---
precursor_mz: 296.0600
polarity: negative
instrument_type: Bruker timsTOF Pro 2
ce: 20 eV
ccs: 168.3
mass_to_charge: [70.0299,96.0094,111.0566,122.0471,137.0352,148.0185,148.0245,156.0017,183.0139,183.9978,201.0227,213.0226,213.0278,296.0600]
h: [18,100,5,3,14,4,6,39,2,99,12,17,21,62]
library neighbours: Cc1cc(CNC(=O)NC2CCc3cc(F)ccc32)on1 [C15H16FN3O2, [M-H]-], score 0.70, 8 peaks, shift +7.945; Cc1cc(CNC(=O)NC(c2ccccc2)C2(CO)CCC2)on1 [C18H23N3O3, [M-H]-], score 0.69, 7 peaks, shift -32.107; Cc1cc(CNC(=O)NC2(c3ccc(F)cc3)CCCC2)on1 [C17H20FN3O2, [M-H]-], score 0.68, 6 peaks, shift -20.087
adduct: [M-H]-
candidate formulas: C15H12N3O2P (+1.9 ppm), C13H13ClFN3O2 (-2.5 ppm), C9H8F5N5O (+8.0 ppm); 46 CHNOPSFCl formulas within 10 ppm
formula: C13H13ClFN3O2
groups: urea; benzene ring; aryl fluoride; aryl chloride
smiles: Cc1cc(CNC(=O)NCc2ccc(F)c(Cl)c2)on1
